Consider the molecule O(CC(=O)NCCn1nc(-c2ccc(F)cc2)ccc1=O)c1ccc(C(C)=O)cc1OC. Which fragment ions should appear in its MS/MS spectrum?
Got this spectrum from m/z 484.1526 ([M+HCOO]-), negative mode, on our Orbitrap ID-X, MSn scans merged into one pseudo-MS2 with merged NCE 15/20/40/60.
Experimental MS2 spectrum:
438.1459; I=16,
378.1253; I=22,
222.0767; I=34,
203.0626; I=25,
189.0467; I=68,
175.0438; I=55,
165.0554; I=30,
164.0716; I=55,
150.0321; I=50,
149.0481; I=100,
44.9977; I=81,
41.0031; I=26
